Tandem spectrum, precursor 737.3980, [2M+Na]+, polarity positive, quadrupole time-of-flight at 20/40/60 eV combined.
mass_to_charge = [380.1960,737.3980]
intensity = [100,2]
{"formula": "C20H27N3O3", "precursor_ion": "C40H54N6NaO6+"}
